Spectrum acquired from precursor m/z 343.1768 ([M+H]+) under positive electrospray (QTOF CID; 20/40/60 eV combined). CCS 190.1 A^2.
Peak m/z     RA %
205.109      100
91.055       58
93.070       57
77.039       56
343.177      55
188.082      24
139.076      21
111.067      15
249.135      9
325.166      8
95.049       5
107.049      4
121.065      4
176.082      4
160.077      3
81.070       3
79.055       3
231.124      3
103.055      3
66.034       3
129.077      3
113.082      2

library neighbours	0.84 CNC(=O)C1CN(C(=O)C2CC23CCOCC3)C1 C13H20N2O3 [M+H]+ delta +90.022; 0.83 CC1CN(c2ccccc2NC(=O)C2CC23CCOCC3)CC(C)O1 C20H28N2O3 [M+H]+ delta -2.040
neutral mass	342.1692
candidate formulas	C18H22N4O3 (+1.0 ppm), C15H26ClF3N2O (+2.8 ppm), C11H19FN10O2 (+5.5 ppm), C11H27FN6OS2 (+6.8 ppm), C13H28FN2O5P (-7.2 ppm); 49 CHNOPSFCl formulas within 10 ppm
formula	C18H22N4O3
fragments	205.109 C10H13N4O+, 188.082 C10H10N3O+, 93.070 C7H9+, 91.055 C7H7+, 77.039 C6H5+
smiles	O=C(NCc1nc(COc2ccccc2)n[nH]1)C1CC12CCOCC2
